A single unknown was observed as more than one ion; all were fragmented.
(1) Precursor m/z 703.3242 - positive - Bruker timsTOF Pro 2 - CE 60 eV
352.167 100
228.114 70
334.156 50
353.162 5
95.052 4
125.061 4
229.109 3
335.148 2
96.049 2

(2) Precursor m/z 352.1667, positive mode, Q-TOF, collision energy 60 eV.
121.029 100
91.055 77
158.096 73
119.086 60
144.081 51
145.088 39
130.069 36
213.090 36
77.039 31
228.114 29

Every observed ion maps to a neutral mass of 351.1585 from 703.3242 as [2M+H]+, 351.1594 from 352.1667 as [M+H]+.
What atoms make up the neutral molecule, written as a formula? C20H21N3O3. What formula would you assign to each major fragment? from the [2M+H]+ precursor, 352.167 C20H22N3O3+, 334.156 C20H20N3O2+, 228.114 C13H14N3O+, 125.061 C7H9O2+. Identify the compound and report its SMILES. Cc1cc(C)c(-c2cc(NC(=O)c3occ4c3CCOC4)[nH]n2)cc1C.
